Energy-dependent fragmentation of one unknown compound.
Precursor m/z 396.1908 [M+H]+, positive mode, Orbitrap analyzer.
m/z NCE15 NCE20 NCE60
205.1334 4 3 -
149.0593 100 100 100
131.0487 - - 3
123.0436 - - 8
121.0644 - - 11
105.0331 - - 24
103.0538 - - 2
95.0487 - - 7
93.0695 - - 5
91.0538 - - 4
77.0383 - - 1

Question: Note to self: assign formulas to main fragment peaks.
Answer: 149.0593 C9H9O2+, 121.0644 C8H9O+, 105.0331 C7H5O+
Question: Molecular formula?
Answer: C22H25N3O4
Question: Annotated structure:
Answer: C1CC(NC(=O)NCc2ccc3c(c2)OCCO3)CCN1C(=O)c1ccccc1
